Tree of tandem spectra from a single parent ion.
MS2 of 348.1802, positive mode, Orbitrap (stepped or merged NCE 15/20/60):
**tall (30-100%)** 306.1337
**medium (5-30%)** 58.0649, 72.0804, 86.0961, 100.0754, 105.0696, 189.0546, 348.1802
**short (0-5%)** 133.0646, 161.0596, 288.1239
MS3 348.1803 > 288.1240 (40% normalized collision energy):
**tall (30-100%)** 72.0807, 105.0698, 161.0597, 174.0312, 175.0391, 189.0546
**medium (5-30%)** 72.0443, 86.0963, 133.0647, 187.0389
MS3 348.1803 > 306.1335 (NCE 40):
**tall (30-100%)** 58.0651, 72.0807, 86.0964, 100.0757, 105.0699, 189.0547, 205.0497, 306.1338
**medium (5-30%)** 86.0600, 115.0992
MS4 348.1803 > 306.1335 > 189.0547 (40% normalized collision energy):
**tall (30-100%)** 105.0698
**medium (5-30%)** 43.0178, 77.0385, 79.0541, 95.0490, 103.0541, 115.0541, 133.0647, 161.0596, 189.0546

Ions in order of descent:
C19H26NO5+ -(C3H8O)-> C16H18NO4+
C19H26NO5+ -(C3H6)-> C16H20NO5+ -(C5H11NO2)-> C11H9O3+
- What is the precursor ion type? [M+H]+
- What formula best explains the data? C19H25NO5
- Write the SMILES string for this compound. CCN(CC)C(=O)COc1ccc2oc(C)c(C(=O)OC(C)C)c2c1
